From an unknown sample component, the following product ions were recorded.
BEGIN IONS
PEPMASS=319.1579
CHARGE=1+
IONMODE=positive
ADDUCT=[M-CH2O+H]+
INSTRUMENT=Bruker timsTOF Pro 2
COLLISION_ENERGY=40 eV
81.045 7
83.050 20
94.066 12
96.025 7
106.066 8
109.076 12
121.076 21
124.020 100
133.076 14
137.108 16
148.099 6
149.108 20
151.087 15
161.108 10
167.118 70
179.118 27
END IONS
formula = C17H24N4O2S
smiles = CCc1onc(C)c1NC(=O)N1CCN(C(C)c2ccsc2)CC1
